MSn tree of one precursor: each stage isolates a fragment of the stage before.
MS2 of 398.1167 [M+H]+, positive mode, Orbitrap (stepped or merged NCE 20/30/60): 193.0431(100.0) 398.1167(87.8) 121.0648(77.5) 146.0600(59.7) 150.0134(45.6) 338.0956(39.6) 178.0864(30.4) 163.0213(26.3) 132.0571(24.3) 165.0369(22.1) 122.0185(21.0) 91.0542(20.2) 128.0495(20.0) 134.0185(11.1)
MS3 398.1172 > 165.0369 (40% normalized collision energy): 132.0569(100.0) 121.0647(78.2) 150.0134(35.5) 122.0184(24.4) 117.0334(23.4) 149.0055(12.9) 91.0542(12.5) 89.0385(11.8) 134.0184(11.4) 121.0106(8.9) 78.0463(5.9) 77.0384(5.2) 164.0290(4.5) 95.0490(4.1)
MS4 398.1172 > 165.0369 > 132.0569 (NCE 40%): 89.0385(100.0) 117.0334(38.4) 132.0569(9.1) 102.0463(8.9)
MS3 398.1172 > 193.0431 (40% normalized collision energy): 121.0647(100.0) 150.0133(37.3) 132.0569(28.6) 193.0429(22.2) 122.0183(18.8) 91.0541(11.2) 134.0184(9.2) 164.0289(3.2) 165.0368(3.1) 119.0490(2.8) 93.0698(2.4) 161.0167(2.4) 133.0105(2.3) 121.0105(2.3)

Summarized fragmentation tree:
C20H20N3O4S+ -(C11H11NO3)-> C9H9N2OS+
1. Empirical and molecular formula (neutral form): C20H19N3O4S
2. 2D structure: COC(=O)C(Cc1ccccc1)NC(=O)c1snnc1-c1ccc(OC)cc1
